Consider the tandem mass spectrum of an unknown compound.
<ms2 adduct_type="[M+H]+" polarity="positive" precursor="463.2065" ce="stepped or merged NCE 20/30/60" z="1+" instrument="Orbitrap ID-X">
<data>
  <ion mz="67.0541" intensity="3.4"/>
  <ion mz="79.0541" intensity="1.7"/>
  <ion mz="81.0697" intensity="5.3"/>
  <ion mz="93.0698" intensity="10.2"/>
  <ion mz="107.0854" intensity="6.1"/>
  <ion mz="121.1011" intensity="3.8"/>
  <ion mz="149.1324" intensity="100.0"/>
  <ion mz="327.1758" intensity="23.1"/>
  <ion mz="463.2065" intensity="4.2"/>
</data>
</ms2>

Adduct [M+H]+ -> M = 463.2065 - 1.0073 = 462.1992 Da
Even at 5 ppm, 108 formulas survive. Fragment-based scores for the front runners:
C32H27FO2 -0.6 ppm, 100%
C24H31FN2O4S +0.8 ppm, 100%
C35H26O +1.9 ppm, 100%
The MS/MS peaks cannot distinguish C24H31FN2O4S from C35H26O. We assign C24H31FN2O4S (+0.8 ppm error, RDBE 10).
Annotated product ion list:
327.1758 C21H24FO2+, loss of C3H8N2O2S
149.1324 C11H17+, loss of C13H15FN2O4S
107.0854 C8H11+, loss of C16H21FN2O4S
93.0698 C7H9+, loss of C17H23FN2O4S
81.0697 C6H9+, loss of C18H23FN2O4S
Possible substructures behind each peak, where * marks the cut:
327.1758 *C(=O)c1cc(C2CC2)c(OCC23CC4CC(CC(C4)C2)C3)cc1F
149.1324 *CC12CC3CC(CC(C3)C1)C2
Match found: C24H31FN2O4S / O=C(NS(=O)(=O)N1CCC1)c1cc(C2CC2)c(OCC23CC4CC(CC(C4)C2)C3)cc1F
